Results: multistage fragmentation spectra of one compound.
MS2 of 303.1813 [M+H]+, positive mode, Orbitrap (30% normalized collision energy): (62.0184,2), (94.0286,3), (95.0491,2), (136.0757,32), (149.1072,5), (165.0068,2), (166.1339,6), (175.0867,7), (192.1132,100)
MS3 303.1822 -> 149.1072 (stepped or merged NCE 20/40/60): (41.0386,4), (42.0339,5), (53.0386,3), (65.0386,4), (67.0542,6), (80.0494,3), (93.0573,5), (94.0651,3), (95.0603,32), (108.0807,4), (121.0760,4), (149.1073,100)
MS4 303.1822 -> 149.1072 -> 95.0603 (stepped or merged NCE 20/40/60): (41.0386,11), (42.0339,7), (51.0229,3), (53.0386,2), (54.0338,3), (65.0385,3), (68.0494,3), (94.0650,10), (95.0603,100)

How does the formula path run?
C16H23N4O2+ -(C7H10N2O2)-> C9H13N2+ -(C4H6)-> C5H7N2+
formula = C16H22N4O2
smiles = c1(C2CCCN(C(=O)NCCc3ccco3)C2)cc(C)[nH]n1
